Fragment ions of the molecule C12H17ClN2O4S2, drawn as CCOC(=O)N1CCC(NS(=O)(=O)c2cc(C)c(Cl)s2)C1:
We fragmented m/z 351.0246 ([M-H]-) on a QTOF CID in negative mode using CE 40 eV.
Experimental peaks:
above 30% of base peak at m/z 130.9732 279.0039 109.0409 97.0119 150.0379.
5-30% at m/z 351.0264 160.9726 96.0038 81.0458 108.9979 209.9460 237.0709 63.9625 205.0427 80.9796 243.0262 94.9941 155.0844.
below 5% at m/z 243.0295 82.0302.
CCS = 181.4
